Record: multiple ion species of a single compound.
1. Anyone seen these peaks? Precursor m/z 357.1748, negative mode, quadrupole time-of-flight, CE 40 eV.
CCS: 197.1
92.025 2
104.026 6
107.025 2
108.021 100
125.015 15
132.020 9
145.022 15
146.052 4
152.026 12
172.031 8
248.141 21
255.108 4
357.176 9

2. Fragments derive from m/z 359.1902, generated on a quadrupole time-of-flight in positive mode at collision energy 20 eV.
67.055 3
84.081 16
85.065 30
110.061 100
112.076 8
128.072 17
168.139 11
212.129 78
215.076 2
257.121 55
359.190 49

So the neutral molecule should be 358.1821 from 357.1748 as [M-H]-; 358.1829 from 359.1902 as [M+H]+.
Q: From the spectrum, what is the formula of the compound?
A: C16H24F2N4O3
Q: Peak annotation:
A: from the [M+H]+ precursor, 257.121 C11H15F2N4O+; 212.129 C11H18NO3+; 128.072 C6H10NO2+; 85.065 C5H9O+; 84.081 C5H10N+
Q: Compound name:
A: N-[1-(2,2-difluoroethyl)-1H-pyrazol-4-yl]-4-[(oxolan-2-yl)methoxy]piperidine-1-carboxamide
Q: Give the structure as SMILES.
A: O=C(Nc1cnn(CC(F)F)c1)N1CCC(OCC2CCCO2)CC1
